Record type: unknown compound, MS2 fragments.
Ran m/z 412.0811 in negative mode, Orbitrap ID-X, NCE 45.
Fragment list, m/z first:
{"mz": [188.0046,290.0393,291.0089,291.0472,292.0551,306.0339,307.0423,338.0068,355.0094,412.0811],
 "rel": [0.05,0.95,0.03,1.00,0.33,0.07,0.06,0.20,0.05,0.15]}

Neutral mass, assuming [M-H]-: 412.0811 + 1.0073 = 413.0884 Da.
5 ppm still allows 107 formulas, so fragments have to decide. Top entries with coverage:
C9H13F6N7O5 +0.3 ppm, 90%
C19H15F4NO5 -0.6 ppm, 87%
C19H16ClN5O4 -1.7 ppm, 89%
C10H17F6N7S2 -1.8 ppm, 88%
C20H19N3O3S2 +3.9 ppm, 99%
Given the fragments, C20H19N3O3S2 is the most plausible formula (+3.9 ppm; RDBE 13).
Working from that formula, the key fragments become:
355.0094 C16H9N3O3S2-, loss of C4H9
338.0068 C16H8N3O2S2-, loss of C4H10O
292.0551 C16H10N3OS-, loss of C4H8O2S
290.0393 C16H8N3OS-, loss of C4H10O2S
Assign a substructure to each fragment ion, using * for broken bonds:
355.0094 *S(=O)(=O)c1cc2c(Nc3ccc4scnc4c3)ccnc2cc1O
338.0068 *c1cc2nccc(Nc3ccc4scnc4c3)c2cc1S(*)(=O)=O
292.0551 *c1cc2c(Nc3ccc4scnc4c3)ccnc2cc1O
290.0393 *c1cc2c(Nc3ccc4scnc4c3)ccnc2cc1O
The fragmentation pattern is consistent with CC(C)(C)S(=O)(=O)c1cc2c(Nc3ccc4scnc4c3)ccnc2cc1O, formula C20H19N3O3S2.
